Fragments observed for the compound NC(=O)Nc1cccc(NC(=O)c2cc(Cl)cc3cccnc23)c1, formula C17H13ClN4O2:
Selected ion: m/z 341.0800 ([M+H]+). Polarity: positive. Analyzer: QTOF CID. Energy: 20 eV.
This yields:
    picco 190.0061: 100
    picco 208.0166: 12
    picco 233.0119: 3
    picco 298.0760: 5
    picco 323.0700: 38
    picco 326.0517: 2
    picco 341.0802: 27
Collision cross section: 175.8
